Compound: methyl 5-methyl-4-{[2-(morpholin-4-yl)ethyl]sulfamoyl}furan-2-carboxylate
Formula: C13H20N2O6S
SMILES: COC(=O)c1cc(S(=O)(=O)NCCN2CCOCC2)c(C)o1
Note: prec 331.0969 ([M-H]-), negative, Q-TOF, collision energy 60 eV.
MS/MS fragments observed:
low (<5%):
124.0171 / 175.0522
mid (5-30%):
91.9898 / 193.0646 [C6H13N2O3S-]
high (>30%):
63.9622 [O2S-] / 64.9707 [HO2S-] / 79.0187 [C5H3O-] / 80.0267 [C5H4O-] / 88.9941 [C2H3NOS-] / 107.0138 [C6H3O2-] / 123.0088 [C6H3O3-] / 139.0399 [C7H7O3-]
CCS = 180.8
